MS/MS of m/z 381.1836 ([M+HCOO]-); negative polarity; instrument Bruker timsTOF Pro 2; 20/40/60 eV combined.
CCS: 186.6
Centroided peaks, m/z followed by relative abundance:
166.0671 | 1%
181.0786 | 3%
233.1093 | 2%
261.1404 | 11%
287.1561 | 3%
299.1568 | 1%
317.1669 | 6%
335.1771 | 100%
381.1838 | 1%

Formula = C18H25FN2O3
Groups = amide, alcohol, tertiary amine, benzene ring, pyrrolidine, aryl fluoride
Smiles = O=C(CN1CCCC1C1COCCC1O)NCc1ccc(F)cc1
